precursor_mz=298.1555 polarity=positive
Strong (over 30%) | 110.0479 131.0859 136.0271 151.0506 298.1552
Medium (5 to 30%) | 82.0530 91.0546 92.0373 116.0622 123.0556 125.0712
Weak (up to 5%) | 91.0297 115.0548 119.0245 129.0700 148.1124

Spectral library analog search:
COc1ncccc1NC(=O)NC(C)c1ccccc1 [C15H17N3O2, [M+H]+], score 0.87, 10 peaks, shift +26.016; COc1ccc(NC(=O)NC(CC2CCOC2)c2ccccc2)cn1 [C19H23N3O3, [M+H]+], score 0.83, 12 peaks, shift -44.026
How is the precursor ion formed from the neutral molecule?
[M+H]+
Candidate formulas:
C11H25Cl2N5 (-1.6 ppm), C17H19N3O2 (+1.7 ppm), C10H24FN5S2 (+8.4 ppm); 23 CHNOPSFCl formulas within 10 ppm
What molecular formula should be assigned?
C17H19N3O2
Formula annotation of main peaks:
151.0506 C7H7N2O2+; 131.0859 C10H11+; 110.0479 C5H6N2O+
Seeing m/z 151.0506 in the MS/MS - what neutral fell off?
C10H13N
Annotated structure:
COc1ncccc1NC(=O)NC(c1ccccc1)C1CC1
Which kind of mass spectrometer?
Bruker timsTOF Pro 2
Collision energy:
20/40/60 eV combined
CCS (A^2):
172.6
